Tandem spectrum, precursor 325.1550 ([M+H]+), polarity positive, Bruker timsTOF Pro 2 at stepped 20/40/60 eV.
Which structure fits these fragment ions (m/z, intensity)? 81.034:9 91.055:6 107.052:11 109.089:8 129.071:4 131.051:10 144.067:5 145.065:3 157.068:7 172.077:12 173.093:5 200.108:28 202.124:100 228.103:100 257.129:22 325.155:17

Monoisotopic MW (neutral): 324.1474. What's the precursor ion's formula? C19H21N2O3+. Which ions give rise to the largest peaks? 257.129 C15H17N2O2+, 228.103 C14H14NO2+, 202.124 C13H16NO+, 200.108 C13H14NO+, 172.077 C11H10NO+. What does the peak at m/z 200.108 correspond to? C13H14NO+. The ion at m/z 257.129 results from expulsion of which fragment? C4H4O. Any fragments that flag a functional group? 91.055 = benzyl/tropylium. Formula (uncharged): C19H20N2O3. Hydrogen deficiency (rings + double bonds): 11. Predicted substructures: urea, benzene ring, piperidine, furan. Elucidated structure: O=C(NCc1ccco1)N1CCCC2(C=Cc3ccccc3O2)C1. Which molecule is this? N-[(furan-2-yl)methyl]spiro[chromene-2,3'-piperidine]-1'-carboxamide.
